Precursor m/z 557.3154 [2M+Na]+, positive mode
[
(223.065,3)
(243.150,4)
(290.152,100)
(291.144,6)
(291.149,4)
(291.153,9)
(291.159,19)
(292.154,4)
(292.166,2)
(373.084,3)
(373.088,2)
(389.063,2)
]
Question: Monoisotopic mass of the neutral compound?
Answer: 267.1635
Question: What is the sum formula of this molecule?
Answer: C15H22FNO2
Question: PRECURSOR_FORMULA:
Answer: C30H44F2N2NaO4+
Question: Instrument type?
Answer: Bruker timsTOF Pro 2
Question: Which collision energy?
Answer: 20 eV
